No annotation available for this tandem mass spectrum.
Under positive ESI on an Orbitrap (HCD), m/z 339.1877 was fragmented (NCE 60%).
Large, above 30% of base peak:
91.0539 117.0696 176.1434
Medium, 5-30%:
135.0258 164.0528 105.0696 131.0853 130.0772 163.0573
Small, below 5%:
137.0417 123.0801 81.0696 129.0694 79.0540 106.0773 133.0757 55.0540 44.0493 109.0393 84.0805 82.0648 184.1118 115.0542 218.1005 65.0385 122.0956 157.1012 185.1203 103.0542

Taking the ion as [M+H]+, the neutral mass is 339.1877 - 1.0073 = 338.1804 Da.
Of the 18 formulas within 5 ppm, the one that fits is C21H26N2S (-3.7 ppm, RDBE 10).
The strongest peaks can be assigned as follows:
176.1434 C12H18N+, loss of C9H9NS
164.0528 C9H10NS+, loss of C12H17N
135.0258 C8H7S+, loss of C13H20N2
117.0696 C9H9+, loss of C12H18N2S
91.0539 C7H7+, loss of C14H20N2S; benzyl/tropylium
The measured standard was 4-benzyl-N-(3,5-dimethylphenyl)piperidine-1-carbothioamide (C21H26N2S), SMILES Cc1cc(C)cc(NC(=S)N2CCC(Cc3ccccc3)CC2)c1.
